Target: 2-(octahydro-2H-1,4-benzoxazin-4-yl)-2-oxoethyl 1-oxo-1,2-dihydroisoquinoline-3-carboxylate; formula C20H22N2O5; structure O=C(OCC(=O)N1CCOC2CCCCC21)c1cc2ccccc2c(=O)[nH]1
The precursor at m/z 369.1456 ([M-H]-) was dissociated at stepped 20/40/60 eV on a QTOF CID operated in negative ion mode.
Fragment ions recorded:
144.046 100 "C9H6NO-", 172.040 3 "C10H6NO2-", 188.036 18 "C10H6NO3-", 200.035 12 "C11H6NO3-", 201.043 5 "C11H7NO3-", 341.151 6 "C19H21N2O4-", 369.146 12 "C20H21N2O5-"
CCS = 187.3
